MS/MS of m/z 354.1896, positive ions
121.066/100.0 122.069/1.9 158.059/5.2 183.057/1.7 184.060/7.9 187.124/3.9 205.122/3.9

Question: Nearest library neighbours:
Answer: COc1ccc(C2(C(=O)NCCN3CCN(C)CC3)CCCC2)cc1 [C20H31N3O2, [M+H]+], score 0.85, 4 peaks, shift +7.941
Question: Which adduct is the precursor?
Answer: [M+Na]+
Question: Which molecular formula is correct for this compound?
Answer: C17H25N5O2
Question: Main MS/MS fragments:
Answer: 184.060 C7H7N5Na+; 121.066 C8H9O+
Question: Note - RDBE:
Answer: 8
Question: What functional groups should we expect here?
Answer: alcohol, benzene ring, morpholine
Question: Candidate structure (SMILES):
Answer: CCC1CN(c2nnnn2Cc2cccc(CO)c2)CC(CC)O1
Question: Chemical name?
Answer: (3-{[5-(2,6-diethylmorpholin-4-yl)-1H-1,2,3,4-tetrazol-1-yl]methyl}phenyl)methanol
Question: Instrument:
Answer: Bruker timsTOF Pro 2
Question: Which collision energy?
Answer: 40 eV
Question: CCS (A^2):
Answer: 193.3
